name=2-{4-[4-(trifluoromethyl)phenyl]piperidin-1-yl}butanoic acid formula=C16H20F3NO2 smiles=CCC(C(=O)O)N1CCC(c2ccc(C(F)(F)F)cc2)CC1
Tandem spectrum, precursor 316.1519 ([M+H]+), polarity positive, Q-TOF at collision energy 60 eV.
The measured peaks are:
LESS ABUNDANT [5-30%] at m/z 179.067 151.036 130.078 199.073 185.058 270.147 129.070 133.045 109.045 177.052 115.055 116.062.
ABUNDANT [>30%] at m/z 159.042 171.043 165.051 164.044.
